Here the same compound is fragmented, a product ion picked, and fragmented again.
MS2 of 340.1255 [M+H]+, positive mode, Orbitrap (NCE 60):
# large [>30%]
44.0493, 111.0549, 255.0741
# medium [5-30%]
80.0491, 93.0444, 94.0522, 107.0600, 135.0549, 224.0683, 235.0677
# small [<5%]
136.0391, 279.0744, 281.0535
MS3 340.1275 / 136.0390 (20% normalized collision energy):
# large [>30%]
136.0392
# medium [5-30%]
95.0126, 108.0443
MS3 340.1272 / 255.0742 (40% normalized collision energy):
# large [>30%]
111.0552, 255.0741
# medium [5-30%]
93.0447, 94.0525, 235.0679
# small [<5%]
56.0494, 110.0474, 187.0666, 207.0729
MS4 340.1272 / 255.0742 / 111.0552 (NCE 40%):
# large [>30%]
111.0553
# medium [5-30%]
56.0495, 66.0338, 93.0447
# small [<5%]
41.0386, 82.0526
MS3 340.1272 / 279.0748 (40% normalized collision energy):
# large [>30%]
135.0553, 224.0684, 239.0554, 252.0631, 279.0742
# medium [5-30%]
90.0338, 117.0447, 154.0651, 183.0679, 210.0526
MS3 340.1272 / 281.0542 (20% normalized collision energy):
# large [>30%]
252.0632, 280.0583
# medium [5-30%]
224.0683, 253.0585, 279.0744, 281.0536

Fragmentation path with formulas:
C16H17F3N3O2+, minus C9H11F3N2 gives C7H6NO2+
C16H17F3N3O2+, minus C4H7NO gives C12H10F3N2O+, minus C7H3F3 gives C5H7N2O+
C16H17F3N3O2+, minus C2H7NO gives C14H10F3N2O+
C16H17F3N3O2+, minus C3H9N gives C13H8F3N2O2+
Formula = C16H16F3N3O2
Smiles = CC(N)CC(=O)Nc1ccc(Oc2ccc(C(F)(F)F)cc2)nc1
